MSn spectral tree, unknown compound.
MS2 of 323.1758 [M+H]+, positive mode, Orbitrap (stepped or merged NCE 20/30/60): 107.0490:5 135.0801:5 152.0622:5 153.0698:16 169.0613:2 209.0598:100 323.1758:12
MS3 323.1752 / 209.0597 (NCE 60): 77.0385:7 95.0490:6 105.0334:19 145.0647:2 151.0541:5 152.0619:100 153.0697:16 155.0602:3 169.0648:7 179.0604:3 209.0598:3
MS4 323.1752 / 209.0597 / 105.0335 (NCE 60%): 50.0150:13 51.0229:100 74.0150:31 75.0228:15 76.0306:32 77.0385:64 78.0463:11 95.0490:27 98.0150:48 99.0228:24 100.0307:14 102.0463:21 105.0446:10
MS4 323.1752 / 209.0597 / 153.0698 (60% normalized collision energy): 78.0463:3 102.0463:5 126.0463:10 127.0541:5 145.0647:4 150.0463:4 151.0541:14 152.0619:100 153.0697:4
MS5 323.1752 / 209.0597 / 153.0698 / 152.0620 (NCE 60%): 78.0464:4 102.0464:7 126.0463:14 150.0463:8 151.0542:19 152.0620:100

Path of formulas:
C20H23N2O2+, minus C6H14N2 gives C14H9O2+, minus C7H4O gives C7H5O+
C20H23N2O2+, minus C6H14N2 gives C14H9O2+, minus C2O2 gives C12H9+, minus H gives C12H8+
1. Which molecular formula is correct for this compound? C20H22N2O2
2. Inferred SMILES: CCN1CCN(C(=O)c2ccccc2C(=O)c2ccccc2)CC1
3. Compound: {2-[(4-ethyl-1-piperazinyl)carbonyl]phenyl}(phenyl)methanone
